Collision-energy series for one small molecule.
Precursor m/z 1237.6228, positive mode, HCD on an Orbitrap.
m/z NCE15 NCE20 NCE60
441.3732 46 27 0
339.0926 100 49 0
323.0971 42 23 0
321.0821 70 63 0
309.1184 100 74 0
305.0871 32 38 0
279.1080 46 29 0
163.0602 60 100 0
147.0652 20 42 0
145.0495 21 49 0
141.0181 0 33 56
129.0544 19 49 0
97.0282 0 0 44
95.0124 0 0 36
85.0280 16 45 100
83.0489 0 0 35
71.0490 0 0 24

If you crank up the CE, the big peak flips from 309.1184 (C12H21O9+) to 85.0280 (C4H5O2+).
Q: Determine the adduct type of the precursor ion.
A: [M+H]+
Q: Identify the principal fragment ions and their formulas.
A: 441.3732 C30H49O2+, 323.0971 C12H19O10+, 321.0821 C12H17O10+, 309.1184 C12H21O9+, 305.0871 C12H17O9+, 279.1080 C11H19O8+, 163.0602 C6H11O5+, 147.0652 C6H11O4+
Q: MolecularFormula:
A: C59H96O27
Q: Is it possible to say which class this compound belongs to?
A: Terpene glycosides
Q: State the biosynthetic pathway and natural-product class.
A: Terpenoids > Triterpenoids
Q: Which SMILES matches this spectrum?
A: CC1OC(OC2C(OC3C(O)C(C(=O)O)OC(OC4CCC5(C)C(CCC6(C)C5CCC57OCC8(CCC(C)(C)CC85)C(O)CC67C)C4(C)C)C3OC3OC(CO)C(OC4OCC(O)C(O)C4O)C(O)C3O)OC(CO)C(O)C2O)C(O)C(O)C1O
Q: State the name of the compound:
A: Primulic acid 2
